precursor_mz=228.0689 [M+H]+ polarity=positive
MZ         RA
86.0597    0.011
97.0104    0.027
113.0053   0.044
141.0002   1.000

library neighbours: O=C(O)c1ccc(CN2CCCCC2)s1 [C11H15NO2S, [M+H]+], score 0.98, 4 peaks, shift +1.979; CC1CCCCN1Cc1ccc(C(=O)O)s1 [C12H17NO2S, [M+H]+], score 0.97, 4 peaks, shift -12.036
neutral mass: 227.0616
candidate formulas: C10H13NO3S (0.0 ppm), C8H7F2N5O (-1.1 ppm), C5H14ClN5OS (+3.8 ppm); 8 CHNOPSFCl formulas within 5 ppm
formula: C10H13NO3S
fragments: 141.0002 C6H5O2S+; 113.0053 C5H5OS+
smiles: O=C(O)c1ccc(CN2CCOCC2)s1
instrument: Orbitrap ID-X
collision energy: NCE 30%
